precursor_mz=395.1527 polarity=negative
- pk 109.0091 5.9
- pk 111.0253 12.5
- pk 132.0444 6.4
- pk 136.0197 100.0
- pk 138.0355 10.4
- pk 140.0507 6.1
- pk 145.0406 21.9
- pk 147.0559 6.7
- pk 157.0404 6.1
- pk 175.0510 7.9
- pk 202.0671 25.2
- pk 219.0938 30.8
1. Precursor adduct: [M-H]-
2. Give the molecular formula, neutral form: C21H21FN4O3
3. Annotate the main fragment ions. 219.0938 C12H12FN2O-; 202.0671 C12H9FNO-; 175.0510 C9H7N2O2-; 147.0559 C8H7N2O-; 145.0406 C8H5N2O-; 140.0507 C10H6N-; 138.0355 C10H4N-; 132.0444 C8H6NO-
4. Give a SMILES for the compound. NC(=O)c1ccccc1NCC(=O)N1CCC(c2noc3cc(F)ccc23)CC1
5. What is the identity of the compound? 2-({2-[4-(6-fluoro-1,2-benzoxazol-3-yl)piperidin-1-yl]-2-oxoethyl}amino)benzamide
6. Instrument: Bruker timsTOF Pro 2
7. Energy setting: 40 eV
8. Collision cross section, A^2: 198.3
